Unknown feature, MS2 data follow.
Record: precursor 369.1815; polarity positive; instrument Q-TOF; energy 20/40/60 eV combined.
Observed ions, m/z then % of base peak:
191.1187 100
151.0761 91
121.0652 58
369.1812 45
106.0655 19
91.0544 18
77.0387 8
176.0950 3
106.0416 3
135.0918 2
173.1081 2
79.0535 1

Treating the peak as [M+H]+ leaves a neutral of 369.1815 - 1.0073 = 368.1742 Da.
Within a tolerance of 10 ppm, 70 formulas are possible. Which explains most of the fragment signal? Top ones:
C14H24N8O2S -0.2 ppm, 100%
C18H25FN2O5 -1.4 ppm, 100%
C21H24N2O4 +1.7 ppm, 100%
Result: C21H24N2O4 (+1.7 ppm, RDBE 11). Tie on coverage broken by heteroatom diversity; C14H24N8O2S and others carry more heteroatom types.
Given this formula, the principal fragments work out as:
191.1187 C11H15N2O+, loss of C10H10O3
176.0950 C10H12N2O+, loss of C11H13O3
151.0761 C9H11O2+, loss of C12H14N2O2
121.0652 C8H9O+, loss of C13H16N2O3; methoxybenzyl
106.0655 C7H8N+, loss of C14H17NO4
91.0544 C7H7+, loss of C14H18N2O4; benzyl/tropylium
77.0387 C6H5+, loss of C15H20N2O4; phenyl
Pieces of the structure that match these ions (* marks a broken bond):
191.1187 *Nc1ccc(N2CCCC2=O)c(C)c1
176.0950 *Nc1ccc(N2CCCC2=O)c(*)c1
151.0761 *Cc1ccc(OC)cc1OC
106.0655 *Nc1ccc(*)c(C)c1
Which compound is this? 2-(2,4-dimethoxyphenyl)-N-[3-methyl-4-(2-oxopyrrolidin-1-yl)phenyl]acetamide, C21H24N2O4, SMILES COc1ccc(CC(=O)Nc2ccc(N3CCCC3=O)c(C)c2)c(OC)c1.
